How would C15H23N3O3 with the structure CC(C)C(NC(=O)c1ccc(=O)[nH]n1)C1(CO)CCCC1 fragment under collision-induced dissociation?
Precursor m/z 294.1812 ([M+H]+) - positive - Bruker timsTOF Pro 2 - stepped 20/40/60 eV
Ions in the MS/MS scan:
67.0549/5[C5H7+] 69.0702/4[C5H9+] 77.0396/5 79.0547/22[C6H7+] 81.0705/100[C6H9+] 91.0544/2[C7H7+] 93.0704/4[C7H9+] 95.0246/13[C4H3N2O+] 95.0861/66[C7H11+] 109.1017/2[C8H13+] 123.0194/56[C5H3N2O2+] 137.1331/60[C10H17+] 140.0460/78[C5H6N3O2+] 194.0935/8[C9H12N3O2+] 276.1713/7[C15H22N3O2+] 294.1819/6[C15H24N3O3+]
CCS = 256.5
